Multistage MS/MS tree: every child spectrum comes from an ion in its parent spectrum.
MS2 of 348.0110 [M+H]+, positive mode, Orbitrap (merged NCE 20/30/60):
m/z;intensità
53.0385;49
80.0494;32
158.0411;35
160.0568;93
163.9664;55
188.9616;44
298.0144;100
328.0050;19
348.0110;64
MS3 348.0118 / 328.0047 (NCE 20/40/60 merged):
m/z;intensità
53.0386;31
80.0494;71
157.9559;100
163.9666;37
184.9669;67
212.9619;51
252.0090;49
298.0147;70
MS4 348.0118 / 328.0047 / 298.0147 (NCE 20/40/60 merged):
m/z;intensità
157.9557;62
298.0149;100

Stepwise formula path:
C13H10Cl2F2N3O2+, minus FH gives C13H9Cl2FN3O2+
Q: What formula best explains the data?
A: C13H9Cl2F2N3O2
Q: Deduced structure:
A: c1(C(=O)Nc2ncc(Cl)cc2Cl)oc(C2CC2)nc1C(F)F
